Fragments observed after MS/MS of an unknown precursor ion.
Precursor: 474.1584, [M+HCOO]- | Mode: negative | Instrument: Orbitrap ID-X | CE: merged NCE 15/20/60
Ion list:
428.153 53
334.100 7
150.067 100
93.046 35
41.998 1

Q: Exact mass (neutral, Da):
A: 429.1601
Q: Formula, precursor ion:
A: C25H21FN5O4-
Q: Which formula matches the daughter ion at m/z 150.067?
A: C7H8N3O-
Q: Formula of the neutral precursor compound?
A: C24H20FN5O2
Q: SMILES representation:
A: O=C(Cc1cn(-c2ccccc2)nc1-c1ccc(F)cc1)NCC(=O)Nc1cccnc1
